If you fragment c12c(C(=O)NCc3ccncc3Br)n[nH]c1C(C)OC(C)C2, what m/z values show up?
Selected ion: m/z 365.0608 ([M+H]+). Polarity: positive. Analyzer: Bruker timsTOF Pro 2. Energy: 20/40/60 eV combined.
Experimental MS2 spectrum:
strong (>30%): 107.0609 [C6H7N2+] 285.1353 [C15H17N4O2+] 286.1424 [C15H18N4O2+] 365.0611 [C15H18BrN4O2+]
medium (5-30%): 79.0422 [C5H5N+] 80.0498 [C5H6N+] 105.0453 [C6H5N2+] 108.0448 [C6H6NO+] 135.0561 [C7H7N2O+] 179.0827 [C9H11N2O2+] 185.9795 [C6H7BrN2+] 216.0776 241.1091 [C13H13N4O+]
weak (<5%): 157.9604 [C5H5BrN+] 174.0672 [C9H8N3O+] 178.0986 [C9H12N3O+]
CCS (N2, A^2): 185.4
